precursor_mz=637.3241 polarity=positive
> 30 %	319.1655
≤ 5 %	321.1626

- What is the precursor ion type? [2M+H]+
- Monoisotopic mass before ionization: 318.1580
- Formula: C17H22N2O4
- MS2 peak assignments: 319.1655 C17H23N2O4+
- What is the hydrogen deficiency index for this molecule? 8
- MS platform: Bruker timsTOF Pro 2
- Collision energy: 20 eV
- Collision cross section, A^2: 251.3
